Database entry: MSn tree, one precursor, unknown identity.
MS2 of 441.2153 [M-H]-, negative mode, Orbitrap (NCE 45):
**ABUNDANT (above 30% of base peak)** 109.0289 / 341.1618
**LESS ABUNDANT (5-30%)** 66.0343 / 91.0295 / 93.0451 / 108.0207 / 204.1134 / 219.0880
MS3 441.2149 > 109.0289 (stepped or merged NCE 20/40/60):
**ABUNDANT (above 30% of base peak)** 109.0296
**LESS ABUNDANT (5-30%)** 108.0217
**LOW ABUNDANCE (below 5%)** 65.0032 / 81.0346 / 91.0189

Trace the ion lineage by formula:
C23H29N4O5- -(C17H24N4O3)-> C6H5O2-
- Candidate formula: C23H30N4O5
- Assigned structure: CC(C)(C)OC(=O)N1CCCC(C(=O)Nc2cnn(CC3COc4ccccc4O3)c2)C1
